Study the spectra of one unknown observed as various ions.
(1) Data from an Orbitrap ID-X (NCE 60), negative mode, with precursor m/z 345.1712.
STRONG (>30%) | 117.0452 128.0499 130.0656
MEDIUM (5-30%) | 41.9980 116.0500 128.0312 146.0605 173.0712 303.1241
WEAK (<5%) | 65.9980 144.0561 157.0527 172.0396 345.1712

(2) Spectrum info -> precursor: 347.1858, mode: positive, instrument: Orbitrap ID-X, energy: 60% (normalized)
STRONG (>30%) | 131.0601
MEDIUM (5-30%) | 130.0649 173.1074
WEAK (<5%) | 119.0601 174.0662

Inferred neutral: 346.1785 from 345.1712 as [M-H]-, 346.1785 from 347.1858 as [M+H]+
1. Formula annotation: C21H22N4O
2. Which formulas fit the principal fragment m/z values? from the [M+H]+ precursor, 173.1074 C11H13N2+; 131.0601 C8H7N2+; 130.0649 C9H8N+; 119.0601 C7H7N2+
3. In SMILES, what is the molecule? CC(C)n1cnc2cc(CNC(=O)Cc3c[nH]c4ccccc34)ccc21
4. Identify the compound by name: 2-(1H-INDOL-3-YL)-N-{[1-(PROPAN-2-YL)-1H-1,3-BENZODIAZOL-5-YL]METHYL}ACETAMIDE
